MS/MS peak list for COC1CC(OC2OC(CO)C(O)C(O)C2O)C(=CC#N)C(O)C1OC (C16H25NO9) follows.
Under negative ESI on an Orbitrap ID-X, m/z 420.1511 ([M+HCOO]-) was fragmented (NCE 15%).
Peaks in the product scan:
s (above 30% of base peak): 44.9976 [CHO2-] / 162.0551 [C9H8NO2-] | m (5-30%): 89.0238 [C3H5O3-] / 161.0447 [C6H9O5-] / 179.0552 [C6H11O6-] / 292.0816 [C14H14NO6-] / 420.1504 | w (below 5%): 194.0813 [C10H12NO3-]
